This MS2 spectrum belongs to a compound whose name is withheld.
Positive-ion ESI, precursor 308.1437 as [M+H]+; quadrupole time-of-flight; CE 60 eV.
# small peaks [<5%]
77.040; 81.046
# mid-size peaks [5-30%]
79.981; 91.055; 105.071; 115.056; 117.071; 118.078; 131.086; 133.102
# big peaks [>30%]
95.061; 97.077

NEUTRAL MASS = 307.1354
FRAGMENTS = 105.071 C8H9+; 97.077 C5H9N2+; 95.061 C5H7N2+
DIAGNOSTIC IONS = 91.055 = benzyl/tropylium; 77.040 = phenyl
FORMULA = C15H21N3O2S
GROUPS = sulfonamide; benzene ring; pyrazole
SMILES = Cc1cccc(C(C)NS(=O)(=O)c2c(C)cnn2C)c1C
